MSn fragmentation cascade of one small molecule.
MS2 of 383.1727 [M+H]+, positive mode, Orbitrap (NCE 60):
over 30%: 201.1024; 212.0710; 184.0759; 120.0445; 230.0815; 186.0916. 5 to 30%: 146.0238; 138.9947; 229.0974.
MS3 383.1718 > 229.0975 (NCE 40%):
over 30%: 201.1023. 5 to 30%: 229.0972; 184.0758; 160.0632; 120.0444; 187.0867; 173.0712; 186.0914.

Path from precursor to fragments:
C20H23N4O4+ -(C7H10N2O2)-> C13H13N2O2+
1. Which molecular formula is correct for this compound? C20H22N4O4
2. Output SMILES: NC(=O)c1ccccc1NC(=O)CCCCC(=O)Nc1ccccc1C(N)=O
